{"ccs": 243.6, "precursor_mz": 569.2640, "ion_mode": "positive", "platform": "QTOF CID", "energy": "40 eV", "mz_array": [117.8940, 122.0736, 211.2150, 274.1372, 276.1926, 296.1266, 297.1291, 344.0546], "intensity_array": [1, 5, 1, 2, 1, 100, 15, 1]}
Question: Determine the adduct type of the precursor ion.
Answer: [2M+Na]+
Question: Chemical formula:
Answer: C16H19NO3
Question: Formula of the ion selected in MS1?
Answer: C32H38N2NaO6+
Question: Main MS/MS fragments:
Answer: 296.1266 C16H19NNaO3+; 122.0736 C8H10O+
Question: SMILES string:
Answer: O=C(O)c1cccc(C(=O)N2CCCC3CCCC32)c1
